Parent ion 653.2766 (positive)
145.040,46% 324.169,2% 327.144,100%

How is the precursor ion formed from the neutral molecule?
[2M+H]+
Molecular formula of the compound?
C15H17F3N4O
Interpreted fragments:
145.040 C8H5N2O+
Report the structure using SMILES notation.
CC(N1CCN(C(=O)c2ccc3[nH]cnc3c2)CC1)C(F)(F)F
Instrument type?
Bruker timsTOF Pro 2
Which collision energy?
40 eV
Collision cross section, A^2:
252.5
